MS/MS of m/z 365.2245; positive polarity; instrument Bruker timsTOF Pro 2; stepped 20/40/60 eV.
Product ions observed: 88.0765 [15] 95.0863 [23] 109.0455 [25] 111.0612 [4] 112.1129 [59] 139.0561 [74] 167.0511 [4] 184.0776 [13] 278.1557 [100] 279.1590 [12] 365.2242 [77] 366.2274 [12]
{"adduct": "[M+H]+", "formula": "C20H29FN2O3", "fragments": "278.1557 C16H21FNO2+; 139.0561 C8H8FO+; 112.1129 C7H14N+", "smiles": "COc1ccc(F)cc1CC(=O)NC(C)C1(N2CCOCC2)CCCC1"}
